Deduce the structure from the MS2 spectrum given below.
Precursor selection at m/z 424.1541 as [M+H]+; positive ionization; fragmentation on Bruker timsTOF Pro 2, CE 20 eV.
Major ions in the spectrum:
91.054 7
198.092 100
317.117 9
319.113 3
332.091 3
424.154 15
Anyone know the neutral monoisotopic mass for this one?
423.1462
Which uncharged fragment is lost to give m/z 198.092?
C9H11ClN4O
Molecular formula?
C22H22ClN5O2
From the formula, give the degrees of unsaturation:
14
Which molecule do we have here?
N-{[2-(benzyloxy)pyridin-3-yl]methyl}-5-chloro-2-(pyrrolidin-1-yl)pyrimidine-4-carboxamide
What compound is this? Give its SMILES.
O=C(NCc1cccnc1OCc1ccccc1)c1nc(N2CCCC2)ncc1Cl
